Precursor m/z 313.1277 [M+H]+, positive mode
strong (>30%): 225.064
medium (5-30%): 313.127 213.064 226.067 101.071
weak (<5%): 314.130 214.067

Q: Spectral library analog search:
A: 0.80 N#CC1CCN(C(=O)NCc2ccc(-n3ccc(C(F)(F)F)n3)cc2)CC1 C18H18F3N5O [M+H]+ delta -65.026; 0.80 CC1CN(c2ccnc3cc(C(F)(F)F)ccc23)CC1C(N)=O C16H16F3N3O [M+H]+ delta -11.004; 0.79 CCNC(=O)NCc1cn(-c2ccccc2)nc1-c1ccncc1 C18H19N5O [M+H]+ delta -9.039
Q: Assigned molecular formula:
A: C14H15F3N4O
Q: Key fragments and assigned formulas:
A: 225.064 C11H8F3N2+; 213.064 C10H8F3N2+; 101.071 C4H9N2O+
Q: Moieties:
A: urea, benzene ring, pyrazole, trifluoromethyl
Q: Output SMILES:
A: c1(C(F)(F)F)ccn(-c2ccc(CNC(=O)NCC)cc2)n1
Q: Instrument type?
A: Bruker timsTOF Pro 2
Q: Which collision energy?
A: 20 eV
Q: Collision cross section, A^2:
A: 177.1
